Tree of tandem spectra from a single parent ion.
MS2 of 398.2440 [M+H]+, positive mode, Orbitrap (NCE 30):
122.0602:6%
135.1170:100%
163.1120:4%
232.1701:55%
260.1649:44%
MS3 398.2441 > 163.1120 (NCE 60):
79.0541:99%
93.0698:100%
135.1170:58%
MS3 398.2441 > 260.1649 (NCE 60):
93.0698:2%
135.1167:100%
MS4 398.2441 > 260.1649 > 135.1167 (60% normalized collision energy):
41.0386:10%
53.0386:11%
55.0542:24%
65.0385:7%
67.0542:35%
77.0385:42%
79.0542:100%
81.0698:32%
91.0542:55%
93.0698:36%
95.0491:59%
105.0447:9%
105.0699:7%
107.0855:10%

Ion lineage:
C23H32N3O3+ -(C12H17N3O2)-> C11H15O+
C23H32N3O3+ -(C7H10N2O)-> C16H22NO2+ -(C6H7NO2)-> C10H15+
formula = C23H31N3O3
smiles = COc1ccc(CNC(=O)C2CCCN2C(=O)C23CC4CC(CC(C4)C2)C3)cn1
